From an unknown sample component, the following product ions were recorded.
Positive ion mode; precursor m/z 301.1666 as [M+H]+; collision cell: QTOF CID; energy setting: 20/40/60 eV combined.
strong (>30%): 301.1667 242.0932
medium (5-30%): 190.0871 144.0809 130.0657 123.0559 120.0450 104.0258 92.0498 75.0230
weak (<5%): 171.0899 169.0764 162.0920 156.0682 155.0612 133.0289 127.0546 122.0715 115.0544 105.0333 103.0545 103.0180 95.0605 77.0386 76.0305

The [M+H]+ assignment implies a neutral mass of 301.1666 - 1.0073 = 300.1593 Da.
A 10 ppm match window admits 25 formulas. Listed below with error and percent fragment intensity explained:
C9H20N10S 0.0 ppm, 68%
C8H22ClFN8O +1.4 ppm, 57%
C16H20N4O2 +2.3 ppm, 95%
C9H20N10S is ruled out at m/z 144.0809, a fragment that C16H20N4O2 explains as C10H10N+.
Top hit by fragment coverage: C16H20N4O2 [+2.3 ppm, RDBE 9]
The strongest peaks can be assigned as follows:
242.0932 C13H12N3O2+, loss of C3H9N
190.0871 C11H12NO2+, loss of C5H9N3
144.0809 C10H10N+, loss of C6H11N3O2
130.0657 C9H8N+, loss of C7H13N3O2
92.0498 C6H6N+, loss of C10H15N3O2
Final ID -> CCCNC(=O)c1cccc(C(=O)Nc2c(C)n[nH]c2C)c1 | C16H20N4O2
